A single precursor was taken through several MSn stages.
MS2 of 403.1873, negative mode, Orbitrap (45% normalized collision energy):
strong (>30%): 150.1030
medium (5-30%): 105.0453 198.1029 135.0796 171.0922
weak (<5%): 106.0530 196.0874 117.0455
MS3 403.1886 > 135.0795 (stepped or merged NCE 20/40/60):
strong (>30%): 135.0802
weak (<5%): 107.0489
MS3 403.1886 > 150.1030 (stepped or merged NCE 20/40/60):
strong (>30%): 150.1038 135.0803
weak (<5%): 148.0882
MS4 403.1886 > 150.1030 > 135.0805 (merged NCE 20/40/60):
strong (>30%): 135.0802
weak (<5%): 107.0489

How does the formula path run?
C22H23N6O2- -(C15H14N3O2)-> C7H9N3-
C22H23N6O2- -(C14H11N3O2)-> C8H12N3- -(CH3)-> C7H9N3-
1. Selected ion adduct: [M-H]-
2. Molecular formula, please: C22H24N6O2
3. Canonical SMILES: Cn1nc2c(c1NC(=O)C(=O)N1CCc3c(cnn3-c3ccccc3)C1)CCCC2
